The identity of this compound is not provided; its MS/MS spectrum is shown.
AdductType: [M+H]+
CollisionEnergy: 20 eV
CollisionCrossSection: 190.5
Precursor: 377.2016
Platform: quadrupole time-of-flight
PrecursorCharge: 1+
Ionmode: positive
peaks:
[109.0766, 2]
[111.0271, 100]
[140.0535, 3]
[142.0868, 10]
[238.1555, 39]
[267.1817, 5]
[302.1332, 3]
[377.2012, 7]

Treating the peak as [M+H]+ leaves a neutral of 377.2016 - 1.0073 = 376.1943 Da.
Elemental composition C19H28N4O2S (+2.7 ppm, RDBE 8), picked from 64 formulas within 10 ppm.
Assigned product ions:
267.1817 C13H23N4O2+, loss of C6H6S
238.1555 C12H20N3O2+, loss of C7H9NS
142.0868 C7H12NO2+, loss of C12H17N3S
111.0271 C6H7S+, loss of C13H22N4O2
So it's COCCN1C(=O)CC(CNCc2sccc2C)C1c1cnn(C)c1C, which fits C19H28N4O2S.
